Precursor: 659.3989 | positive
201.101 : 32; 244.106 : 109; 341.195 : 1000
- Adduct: [2M+Na]+
- Formula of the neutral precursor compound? C17H26N4O2
- Elemental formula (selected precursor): C34H52N8NaO4+
- Structure, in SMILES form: COCCn1cc2c(n1)C(NC(=O)N1CCC=C(C)C1)CCC2
- MS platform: Bruker timsTOF Pro 2
- Energy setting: 20/40/60 eV combined
- CCS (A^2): 248.4
